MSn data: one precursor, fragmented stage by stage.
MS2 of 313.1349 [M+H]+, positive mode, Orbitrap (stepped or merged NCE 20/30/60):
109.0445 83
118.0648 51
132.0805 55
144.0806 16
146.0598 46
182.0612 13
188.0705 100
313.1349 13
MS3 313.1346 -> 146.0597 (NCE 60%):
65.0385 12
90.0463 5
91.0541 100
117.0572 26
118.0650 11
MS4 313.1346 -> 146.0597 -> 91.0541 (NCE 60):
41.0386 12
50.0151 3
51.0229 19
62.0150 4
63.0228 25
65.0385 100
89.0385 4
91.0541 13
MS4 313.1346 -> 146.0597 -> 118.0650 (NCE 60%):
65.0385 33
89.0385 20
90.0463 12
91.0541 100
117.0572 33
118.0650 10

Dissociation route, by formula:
C18H18FN2O2+ -(C9H10FNO)-> C9H8NO+ -(C2HNO)-> C7H7+
C18H18FN2O2+ -(C9H10FNO)-> C9H8NO+ -(CO)-> C8H8N+
{"formula": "C18H17FN2O2", "name": "N-(2-fluorobenzyl)tryptophan", "smiles": "O=C(O)C(Cc1c[nH]c2ccccc12)NCc1ccccc1F"}
